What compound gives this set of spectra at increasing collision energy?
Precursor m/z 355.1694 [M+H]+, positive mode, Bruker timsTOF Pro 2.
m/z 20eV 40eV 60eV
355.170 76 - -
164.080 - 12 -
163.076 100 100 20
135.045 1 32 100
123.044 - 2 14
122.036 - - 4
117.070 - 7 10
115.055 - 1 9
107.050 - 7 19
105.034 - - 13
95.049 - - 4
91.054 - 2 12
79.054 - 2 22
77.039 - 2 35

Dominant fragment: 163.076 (C10H11O2+) at low energy, 135.045 (C8H7O2+) at high energy.
Top-ranked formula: C17H26N2O4S
Structure, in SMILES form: CS(=O)(=O)NC1CCCCC1NCc1cccc2c1OCCCO2
What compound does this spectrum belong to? N-(2-{[(3,4-dihydro-2H-1,5-benzodioxepin-6-yl)methyl]amino}cyclohexyl)methanesulfonamide
